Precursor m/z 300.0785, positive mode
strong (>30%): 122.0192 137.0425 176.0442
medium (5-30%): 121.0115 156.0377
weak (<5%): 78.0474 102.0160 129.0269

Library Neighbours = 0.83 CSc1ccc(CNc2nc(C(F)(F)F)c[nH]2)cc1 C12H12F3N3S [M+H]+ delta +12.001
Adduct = [M+H]+
Neutral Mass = 299.0704
Formula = C13H12F3N3S
Groups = thioether; benzene ring; pyrimidine; trifluoromethyl
Smiles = CSc1ccc(CNc2nccc(C(F)(F)F)n2)cc1
Instrument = Bruker timsTOF Pro 2
Collision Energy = 20/40/60 eV combined
Ccs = 165.4
